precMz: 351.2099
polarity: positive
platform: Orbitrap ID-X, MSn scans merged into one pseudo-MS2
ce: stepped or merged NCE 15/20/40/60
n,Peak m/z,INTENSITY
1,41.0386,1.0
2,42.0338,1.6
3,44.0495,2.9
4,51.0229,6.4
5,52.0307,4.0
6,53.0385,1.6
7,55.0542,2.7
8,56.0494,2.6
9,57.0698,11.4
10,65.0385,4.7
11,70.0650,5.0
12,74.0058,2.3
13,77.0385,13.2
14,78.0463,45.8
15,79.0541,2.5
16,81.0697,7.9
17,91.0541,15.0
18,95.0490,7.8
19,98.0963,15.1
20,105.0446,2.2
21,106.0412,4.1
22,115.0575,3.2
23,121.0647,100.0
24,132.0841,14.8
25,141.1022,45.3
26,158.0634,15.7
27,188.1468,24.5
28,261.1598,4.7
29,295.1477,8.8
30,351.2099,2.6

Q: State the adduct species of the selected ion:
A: [M+H]+
Q: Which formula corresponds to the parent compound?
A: C19H30N2O2S
Q: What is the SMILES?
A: COc1ccc(CNC(=O)N2CCCCC2CSC(C)(C)C)cc1
